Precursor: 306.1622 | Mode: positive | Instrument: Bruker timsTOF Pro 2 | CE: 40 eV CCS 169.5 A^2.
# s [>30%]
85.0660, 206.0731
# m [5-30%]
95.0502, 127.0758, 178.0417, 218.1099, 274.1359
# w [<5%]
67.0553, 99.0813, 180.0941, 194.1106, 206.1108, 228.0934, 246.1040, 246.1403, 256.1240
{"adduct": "[M+H]+", "formula": "C16H20FN3O2", "groups": "amide; methoxy; benzene ring; imidazole; aryl fluoride", "smiles": "CCn1c(NC(=O)C2(CCOC)CC2)nc2cc(F)ccc21"}
